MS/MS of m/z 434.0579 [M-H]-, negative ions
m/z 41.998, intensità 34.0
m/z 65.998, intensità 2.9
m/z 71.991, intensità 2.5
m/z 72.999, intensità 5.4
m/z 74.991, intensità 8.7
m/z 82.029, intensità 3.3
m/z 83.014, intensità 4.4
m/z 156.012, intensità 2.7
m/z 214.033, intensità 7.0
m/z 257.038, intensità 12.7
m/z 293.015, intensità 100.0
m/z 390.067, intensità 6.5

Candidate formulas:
C22H15Cl2N5O (-0.4 ppm), C19H18ClN3O5S (-0.9 ppm), C26H11F2N3S (+2.3 ppm); 155 CHNOPSFCl formulas within 5 ppm
What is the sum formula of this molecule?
C19H18ClN3O5S
Can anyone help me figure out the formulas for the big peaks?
390.067 C18H17ClN3O3S-, 293.015 C13H10ClN2O2S-, 83.014 C4H3O2-, 82.029 C4H4NO-, 72.999 C2H3NS-, 41.998 CNO-
Which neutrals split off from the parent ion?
CO2 (carbon dioxide) to 390.067
Can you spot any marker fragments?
41.998 = cyanate
Name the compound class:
Organic acids and derivatives > Carboxylic acids and derivatives > Amino acids, peptides, and analogues
Functional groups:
carboxylic acid; amide; lactam; thioether; benzene ring; aryl chloride
In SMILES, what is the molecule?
Cc1onc(-c2ccccc2Cl)c1C(=O)NC1C(=O)N2C1SC(C)(C)C2C(=O)O
Name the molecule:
cloxacillin
MS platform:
Orbitrap ID-X, MSn scans merged into one pseudo-MS2
Energy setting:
merged NCE 15/20/40/60
